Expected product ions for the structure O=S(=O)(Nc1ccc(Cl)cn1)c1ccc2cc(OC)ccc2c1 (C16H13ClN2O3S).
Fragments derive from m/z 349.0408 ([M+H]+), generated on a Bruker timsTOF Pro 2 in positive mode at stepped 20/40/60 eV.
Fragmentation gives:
```
114.0464: 15 = C9H6+
142.0417: 44
145.0652: 18 = C10H9O+
157.0653: 100 = C11H9O+
173.0605: 25
221.0272: 17 = C11H9O3S+
283.0630: 21
349.0408: 53 = C16H14ClN2O3S+
```
Collision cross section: 181.1
